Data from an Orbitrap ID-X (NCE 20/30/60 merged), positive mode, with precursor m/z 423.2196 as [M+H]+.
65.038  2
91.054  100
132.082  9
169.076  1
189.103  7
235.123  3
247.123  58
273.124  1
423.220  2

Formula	C24H27FN4O2
Precursor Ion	C24H28FN4O2+
Fragments	247.123 C17H15N2+, 189.103 C8H14FN2O2+, 132.082 C6H11FNO+, 91.054 C7H7+
Smiles	O=C(CN1CCC(F)(CO)C1)NCc1cn(Cc2ccccc2)nc1-c1ccccc1
